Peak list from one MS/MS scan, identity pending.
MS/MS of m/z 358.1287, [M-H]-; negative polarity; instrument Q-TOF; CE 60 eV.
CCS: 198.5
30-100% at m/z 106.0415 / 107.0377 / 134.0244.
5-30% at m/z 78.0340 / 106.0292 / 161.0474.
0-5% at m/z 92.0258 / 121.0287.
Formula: C19H21NO6
Smiles: c1c(COC(C)C(=O)Nc2ccc(OC)cc2C(=O)O)cccc1OC
Name: 5-methoxy-2-{2-[(3-methoxyphenyl)methoxy]propanamido}benzoic acid
